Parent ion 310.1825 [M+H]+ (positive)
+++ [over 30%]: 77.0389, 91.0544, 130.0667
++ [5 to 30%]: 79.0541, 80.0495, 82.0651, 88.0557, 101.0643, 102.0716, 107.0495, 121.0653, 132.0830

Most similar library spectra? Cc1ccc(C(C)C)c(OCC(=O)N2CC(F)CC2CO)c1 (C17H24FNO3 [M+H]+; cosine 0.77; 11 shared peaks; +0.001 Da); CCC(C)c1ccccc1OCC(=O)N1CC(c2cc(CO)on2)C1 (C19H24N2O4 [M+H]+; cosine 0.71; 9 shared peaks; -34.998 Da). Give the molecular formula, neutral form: C17H24FNO3. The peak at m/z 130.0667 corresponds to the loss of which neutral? C11H16O2. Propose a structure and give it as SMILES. CC(C)(C)c1ccccc1OCC(=O)N1CC(F)CC1CO. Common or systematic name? 2-(2-tert-butylphenoxy)-1-[(2S,4S)-4-fluoro-2-(hydroxymethyl)pyrrolidin-1-yl]ethan-1-one. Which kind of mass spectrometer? Bruker timsTOF Pro 2. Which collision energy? 60 eV.
